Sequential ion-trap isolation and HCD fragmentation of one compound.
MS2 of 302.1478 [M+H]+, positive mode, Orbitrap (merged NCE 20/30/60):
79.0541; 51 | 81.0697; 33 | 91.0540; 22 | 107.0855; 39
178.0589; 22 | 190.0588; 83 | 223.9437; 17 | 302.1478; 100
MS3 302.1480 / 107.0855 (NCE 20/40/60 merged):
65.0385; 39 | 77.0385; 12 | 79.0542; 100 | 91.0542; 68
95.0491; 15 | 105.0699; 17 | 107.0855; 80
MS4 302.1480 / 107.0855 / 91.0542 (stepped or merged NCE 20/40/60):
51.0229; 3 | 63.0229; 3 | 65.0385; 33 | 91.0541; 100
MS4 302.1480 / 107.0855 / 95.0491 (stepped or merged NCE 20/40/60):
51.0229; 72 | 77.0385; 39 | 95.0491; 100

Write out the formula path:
C14H19F3N3O+, minus C6H8F3N3O gives C8H11+, minus CH4 gives C7H7+
{"formula": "C14H18F3N3O", "smiles": "Cc1cc(C(F)(F)F)nc(N2CCCC23CCOCC3)n1"}
